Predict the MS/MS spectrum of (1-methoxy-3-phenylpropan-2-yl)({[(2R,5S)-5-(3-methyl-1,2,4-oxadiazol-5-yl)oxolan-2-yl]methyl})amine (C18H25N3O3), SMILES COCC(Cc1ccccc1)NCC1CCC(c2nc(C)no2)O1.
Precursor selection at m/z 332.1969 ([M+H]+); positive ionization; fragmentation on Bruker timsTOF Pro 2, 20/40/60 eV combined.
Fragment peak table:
tall (>30%) | 91.0546; 117.0703; 300.1708; 332.1972
medium (5-30%) | 115.0545; 167.0818; 184.1084; 196.1083
Collision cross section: 175.3
